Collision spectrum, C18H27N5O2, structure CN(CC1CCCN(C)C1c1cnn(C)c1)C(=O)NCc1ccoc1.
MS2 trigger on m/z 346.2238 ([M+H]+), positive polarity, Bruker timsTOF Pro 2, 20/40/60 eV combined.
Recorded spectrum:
Tall: 95.061 [C5H7N2+]; 135.092 [C8H11N2+]; 192.150 [C11H18N3+]; 346.224 [C18H28N5O2+]
Medium: 108.081 [C7H10N+]; 110.097 [C7H12N+]; 149.108 [C9H13N2+]; 161.107 [C10H13N2+]; 180.150 [C10H18N3+]; 223.192 [C12H23N4+]
Short: 79.055 [C6H7+]; 94.065 [C6H8N+]; 96.081 [C6H10N+]; 107.073 [C7H9N+]; 119.061 [C7H7N2+]; 120.068 [C7H8N2+]; 167.082 [C8H11N2O2+]
Collision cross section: 181.6
